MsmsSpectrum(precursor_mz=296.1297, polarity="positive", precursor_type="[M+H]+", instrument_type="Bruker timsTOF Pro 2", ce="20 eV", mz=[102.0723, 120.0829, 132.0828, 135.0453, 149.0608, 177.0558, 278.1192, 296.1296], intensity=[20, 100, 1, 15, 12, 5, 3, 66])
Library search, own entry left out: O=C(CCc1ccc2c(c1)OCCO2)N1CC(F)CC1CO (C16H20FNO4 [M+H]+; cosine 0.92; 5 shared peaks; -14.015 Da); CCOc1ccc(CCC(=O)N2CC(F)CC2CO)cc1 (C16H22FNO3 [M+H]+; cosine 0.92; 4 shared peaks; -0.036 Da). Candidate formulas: C15H18FNO4 (+1.5 ppm), C11H17N7OS (+3.0 ppm), C10H21N3O5S (+7.6 ppm), C15H19ClFN3 (-9.3 ppm), C13H26ClNS2 (+9.8 ppm); 28 CHNOPSFCl formulas within 10 ppm. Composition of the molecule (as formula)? C15H18FNO4. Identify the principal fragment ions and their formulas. 278.1192 C15H17FNO3+; 120.0829 C5H11FNO+; 102.0723 C5H9FN+. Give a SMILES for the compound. O=C(CCc1cccc2c1OCO2)N1CC(F)CC1CO.
